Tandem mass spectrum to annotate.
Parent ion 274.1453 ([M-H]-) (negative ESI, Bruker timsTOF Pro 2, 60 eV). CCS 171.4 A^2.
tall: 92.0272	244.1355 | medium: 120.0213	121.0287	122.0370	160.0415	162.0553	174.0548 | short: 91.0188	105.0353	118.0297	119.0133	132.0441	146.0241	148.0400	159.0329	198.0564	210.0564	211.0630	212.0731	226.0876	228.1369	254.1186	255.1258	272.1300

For [M-H]- the neutral molecule weighs 274.1453 + 1.0073 = 275.1526.
9 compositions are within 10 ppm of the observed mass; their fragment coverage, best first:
C16H21NO3 +1.6 ppm, 97%
C11H22ClN5O +4.7 ppm, 93%
C10H22N5O2P +5.3 ppm, 91%
C9H21N7OS -0.9 ppm, 88%
C13H22FNO4 -2.6 ppm, 75%
The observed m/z 228.1369 matches C15H18NO-, which is contained in C16H21NO3 and absent from C11H22ClN5O.
Scoring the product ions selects C16H21NO3 (mass error +1.6 ppm, RDBE 7).
Fragment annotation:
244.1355 C15H18NO2-, loss of formaldehyde (CH2O)
174.0548 C10H8NO2-, loss of C6H12O
162.0553 C9H8NO2-, loss of C7H12O
160.0415 C9H6NO2-, loss of C7H14O
122.0370 C7H6O2-, loss of C9H14NO
121.0287 C7H5O2-, loss of C9H15NO
120.0213 C7H4O2-, loss of C9H16NO
118.0297 C7H4NO-, loss of C9H16O2
92.0272 C6H4O-, loss of C10H16NO2
Substructure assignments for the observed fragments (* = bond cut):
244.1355 *c1cc(C(=O)N2CC3CCCC(C3)C2)ccc1O
122.0370 *c1ccc(O)c(CO)c1
121.0287 *c1ccc(O)c(CO)c1
120.0213 *C(=O)c1ccc(O)c(*)c1
Answer: C16H21NO3, O=C(c1ccc(O)c(CO)c1)N1CC2CCCC(C2)C1
